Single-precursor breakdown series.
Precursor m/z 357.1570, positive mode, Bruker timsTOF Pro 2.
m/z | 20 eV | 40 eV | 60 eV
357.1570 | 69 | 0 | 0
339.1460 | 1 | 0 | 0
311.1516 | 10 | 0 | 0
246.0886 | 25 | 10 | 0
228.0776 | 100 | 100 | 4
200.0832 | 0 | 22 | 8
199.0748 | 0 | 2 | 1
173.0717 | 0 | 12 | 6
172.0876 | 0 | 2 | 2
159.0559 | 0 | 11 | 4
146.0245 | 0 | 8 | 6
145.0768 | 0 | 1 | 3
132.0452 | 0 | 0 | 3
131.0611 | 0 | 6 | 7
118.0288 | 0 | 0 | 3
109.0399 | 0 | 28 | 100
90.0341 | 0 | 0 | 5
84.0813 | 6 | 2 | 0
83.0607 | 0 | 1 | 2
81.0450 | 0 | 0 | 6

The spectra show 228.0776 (C12H10N3O2+) as the strongest signal at low energy, with 109.0399 (C5H5N2O+) taking its place at high energy.
Ion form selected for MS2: [M+H]+. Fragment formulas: 311.1516 C17H19N4O2+, 228.0776 C12H10N3O2+, 200.0832 C11H10N3O+, 173.0717 C10H9N2O+, 159.0559 C9H7N2O+, 109.0399 C5H5N2O+. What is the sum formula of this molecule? C18H20N4O4. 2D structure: Cn1cncc1C(=O)Nc1cccc(C(=O)N2CCCCC2C(=O)O)c1.
